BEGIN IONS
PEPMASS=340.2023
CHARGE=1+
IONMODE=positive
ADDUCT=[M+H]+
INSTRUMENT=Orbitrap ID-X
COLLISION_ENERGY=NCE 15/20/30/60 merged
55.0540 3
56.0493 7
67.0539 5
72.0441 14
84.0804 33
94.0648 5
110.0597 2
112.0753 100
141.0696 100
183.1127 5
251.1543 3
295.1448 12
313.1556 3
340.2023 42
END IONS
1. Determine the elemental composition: C20H25N3O2
2. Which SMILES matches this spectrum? CN(C)C(=O)N1CCC(C(=O)NCc2cccc3ccccc23)CC1
